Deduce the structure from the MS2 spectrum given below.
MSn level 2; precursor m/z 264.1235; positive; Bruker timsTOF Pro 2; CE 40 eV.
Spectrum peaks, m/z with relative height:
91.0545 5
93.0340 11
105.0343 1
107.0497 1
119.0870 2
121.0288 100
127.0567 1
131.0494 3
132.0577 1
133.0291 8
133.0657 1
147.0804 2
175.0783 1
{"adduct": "[M+H]+", "neutral_mass": "263.1158", "fragments": "133.0291 C8H5O2+; 121.0288 C7H5O2+; 93.0340 C6H5O+", "formula": "C14H17NO4", "rdbe": "7", "smiles": "O=C(O)CCNC(=O)c1ccccc1OCC1CC1"}
